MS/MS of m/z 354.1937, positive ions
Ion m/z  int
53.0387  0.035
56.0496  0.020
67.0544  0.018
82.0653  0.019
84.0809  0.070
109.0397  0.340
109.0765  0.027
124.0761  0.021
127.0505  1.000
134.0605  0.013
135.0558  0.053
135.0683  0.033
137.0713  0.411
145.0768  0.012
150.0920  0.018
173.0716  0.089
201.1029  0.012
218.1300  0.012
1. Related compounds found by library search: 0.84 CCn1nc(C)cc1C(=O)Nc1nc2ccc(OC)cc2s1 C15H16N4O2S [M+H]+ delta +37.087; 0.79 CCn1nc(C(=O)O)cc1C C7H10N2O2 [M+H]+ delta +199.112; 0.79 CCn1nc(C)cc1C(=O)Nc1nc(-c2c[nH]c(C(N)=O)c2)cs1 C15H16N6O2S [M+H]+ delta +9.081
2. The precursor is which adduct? [M+H]+
3. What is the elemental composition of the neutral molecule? C19H23N5O2
4. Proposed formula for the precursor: C19H24N5O2+
5. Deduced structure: CCn1nc(C)cc1C(=O)N1CCC(n2c(=O)[nH]c3ccccc32)CC1
6. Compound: 1-[1-(1-ethyl-3-methyl-1H-pyrazole-5-carbonyl)piperidin-4-yl]-2,3-dihydro-1H-1,3-benzodiazol-2-one
7. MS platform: Orbitrap ID-X
8. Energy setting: 60% (normalized)
